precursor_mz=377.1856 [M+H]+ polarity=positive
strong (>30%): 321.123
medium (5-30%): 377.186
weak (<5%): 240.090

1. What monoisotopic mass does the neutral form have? 376.1778
2. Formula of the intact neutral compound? C18H25ClN6O
3. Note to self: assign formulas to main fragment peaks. 321.123 C14H18ClN6O+
4. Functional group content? amide, pyridine, piperidine, aryl chloride
5. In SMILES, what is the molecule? CC(C)(C)n1ncnc1CNc1ncc(C(=O)N2CCCCC2)cc1Cl
6. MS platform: Bruker timsTOF Pro 2
7. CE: 20 eV
8. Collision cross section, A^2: 200.1
